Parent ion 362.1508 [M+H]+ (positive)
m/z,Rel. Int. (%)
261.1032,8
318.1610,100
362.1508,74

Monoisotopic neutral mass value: 361.1438. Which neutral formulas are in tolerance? C18H20FN3O4 (-0.7 ppm), C15H24ClF4NO2 (+1.0 ppm), C19H24NO4P (-2.1 ppm), C21H19N3O3 (+2.4 ppm); 42 CHNOPSFCl formulas within 5 ppm. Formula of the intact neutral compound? C18H20FN3O4. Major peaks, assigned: 318.1610 C17H21FN3O2+, 261.1032 C14H14FN2O2+. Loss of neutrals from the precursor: CO2 (carbon dioxide) to 318.1610. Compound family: Quinoline carboxylic acids. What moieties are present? carboxylic acid, tertiary amine, aniline nitrogen, benzene ring, pyridine, piperazine, aryl fluoride. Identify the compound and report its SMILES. CC1COc2c(N3CCN(C)CC3)c(F)cc3c(=O)c(C(=O)O)cn1c23. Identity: Levofloxacin. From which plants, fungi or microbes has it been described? Streptomyces hygroscopicus. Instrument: Orbitrap ID-X. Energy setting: 20% (normalized).
